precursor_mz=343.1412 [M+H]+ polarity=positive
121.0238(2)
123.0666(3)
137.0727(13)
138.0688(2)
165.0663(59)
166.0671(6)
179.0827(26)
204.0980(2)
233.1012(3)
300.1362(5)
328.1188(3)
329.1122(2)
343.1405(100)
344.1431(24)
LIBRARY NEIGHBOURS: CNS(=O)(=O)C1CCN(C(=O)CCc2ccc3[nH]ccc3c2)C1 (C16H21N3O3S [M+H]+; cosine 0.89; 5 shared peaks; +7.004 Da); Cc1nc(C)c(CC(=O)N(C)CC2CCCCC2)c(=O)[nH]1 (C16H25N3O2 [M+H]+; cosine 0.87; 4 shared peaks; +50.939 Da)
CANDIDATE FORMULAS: C17H18N4O4 (+3.3 ppm), C13H24ClFN2O5 (-5.4 ppm), C12H16F2N8O2 (-7.3 ppm); 65 CHNOPSFCl formulas within 10 ppm
FORMULA: C17H18N4O4
PRECURSOR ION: C17H19N4O4+
SMILES: COc1cc(CNc2nc(-c3ccc(OC)c(OC)c3)no2)ccn1
INSTRUMENT: Bruker timsTOF Pro 2
COLLISION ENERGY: 20 eV
CCS: 196.2
